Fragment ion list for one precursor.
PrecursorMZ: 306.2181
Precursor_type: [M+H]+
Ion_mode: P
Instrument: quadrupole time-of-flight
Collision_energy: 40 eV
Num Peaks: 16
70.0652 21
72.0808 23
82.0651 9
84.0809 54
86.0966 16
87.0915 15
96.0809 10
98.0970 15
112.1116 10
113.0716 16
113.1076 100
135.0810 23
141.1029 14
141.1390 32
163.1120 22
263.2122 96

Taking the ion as [M+H]+, the neutral mass is 306.2181 - 1.0073 = 305.2108 Da.
How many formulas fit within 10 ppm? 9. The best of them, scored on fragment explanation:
C17H27N3O2 +1.6 ppm, 100%
C14H28FN3O3 -2.1 ppm, 91%
C10H24FN9O +6.7 ppm, 95%
C17H27N3O2 (+1.6 ppm, RDBE 6) gives the best fit to the product ions.
Reading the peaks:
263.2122 C16H27N2O+, loss of isocyanic acid (CHNO)
163.1120 C11H15O+, loss of C6H13N3O
141.1390 C8H17N2+, loss of C9H11NO2
135.0810 C9H11O+, loss of C8H17N3O
113.1076 C6H13N2+, loss of C11H15NO2
84.0809 C5H10N+, loss of C12H18N2O2
72.0808 C4H10N+, loss of C13H18N2O2
This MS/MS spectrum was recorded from Cc1cccc(C)c1OCCCN1CCCN(C(N)=O)CC1, which has the formula C17H27N3O2.
